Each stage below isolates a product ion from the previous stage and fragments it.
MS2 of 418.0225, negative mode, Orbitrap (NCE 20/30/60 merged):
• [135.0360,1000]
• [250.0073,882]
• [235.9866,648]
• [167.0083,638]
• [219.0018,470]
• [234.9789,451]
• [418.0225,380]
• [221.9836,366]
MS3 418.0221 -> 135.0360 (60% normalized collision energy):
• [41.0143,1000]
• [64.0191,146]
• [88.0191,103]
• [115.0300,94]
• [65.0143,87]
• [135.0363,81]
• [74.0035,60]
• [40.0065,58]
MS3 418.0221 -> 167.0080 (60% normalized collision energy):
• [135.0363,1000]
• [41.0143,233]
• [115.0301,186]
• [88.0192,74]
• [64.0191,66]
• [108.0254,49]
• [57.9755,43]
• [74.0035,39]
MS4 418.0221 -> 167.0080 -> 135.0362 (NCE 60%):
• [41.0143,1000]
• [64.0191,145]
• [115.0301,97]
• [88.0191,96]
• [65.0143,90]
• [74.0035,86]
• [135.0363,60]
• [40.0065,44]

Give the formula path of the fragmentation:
C14H8F4N5O4S- -(C7H4F3N3O4)-> C7H4FN2S- -(S)-> C7H4FN2-
1. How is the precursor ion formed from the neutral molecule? [M-H]-
2. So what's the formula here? C14H9F4N5O4S
3. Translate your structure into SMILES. O=[N+]([O-])c1cc(C(F)(F)F)cc([N+](=O)[O-])c1NNC(=S)Nc1ccc(F)cc1
